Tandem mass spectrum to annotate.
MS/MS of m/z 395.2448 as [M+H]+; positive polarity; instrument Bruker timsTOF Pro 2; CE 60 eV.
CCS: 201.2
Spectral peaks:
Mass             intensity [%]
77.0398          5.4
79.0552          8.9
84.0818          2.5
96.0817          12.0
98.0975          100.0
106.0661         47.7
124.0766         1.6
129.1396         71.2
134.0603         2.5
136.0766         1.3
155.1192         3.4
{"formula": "C23H30N4O2", "smiles": "CN(CC1CCCN(C(=O)c2[nH]ccc2C2CC2)C1)C(=O)c1[nH]ccc1C1CC1"}
